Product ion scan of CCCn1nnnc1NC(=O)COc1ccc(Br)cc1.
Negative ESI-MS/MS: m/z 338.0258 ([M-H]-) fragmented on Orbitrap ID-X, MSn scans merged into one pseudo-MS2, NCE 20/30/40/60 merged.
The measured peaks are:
MAJOR (over 30%) | 42.009
MODERATE (5 to 30%) | 78.918 [Br-]; 170.944; 338.024 [C12H13BrN5O2-]
